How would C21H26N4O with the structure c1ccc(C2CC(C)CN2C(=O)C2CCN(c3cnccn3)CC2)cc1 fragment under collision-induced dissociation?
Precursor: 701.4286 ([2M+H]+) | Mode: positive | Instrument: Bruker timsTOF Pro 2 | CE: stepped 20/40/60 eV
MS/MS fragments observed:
+++, over 30%: 351.219
++, 5 to 30%: 162.104; 190.098
+, up to 5%: 108.056
